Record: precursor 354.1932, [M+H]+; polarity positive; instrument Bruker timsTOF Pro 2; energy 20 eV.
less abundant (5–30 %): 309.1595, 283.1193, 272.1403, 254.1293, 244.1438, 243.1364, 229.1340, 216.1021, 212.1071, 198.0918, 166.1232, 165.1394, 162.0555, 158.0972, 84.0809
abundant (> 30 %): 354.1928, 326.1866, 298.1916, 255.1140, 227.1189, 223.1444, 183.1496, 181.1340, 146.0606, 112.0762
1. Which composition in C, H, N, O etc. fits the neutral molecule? C19H23N5O2
2. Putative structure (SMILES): O=C(NCC1CC1)C1CCCN(C(=O)c2nn[nH]c2-c2ccccc2)C1
3. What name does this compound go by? N-(cyclopropylmethyl)-1-(5-phenyl-1H-1,2,3-triazole-4-carbonyl)piperidine-3-carboxamide
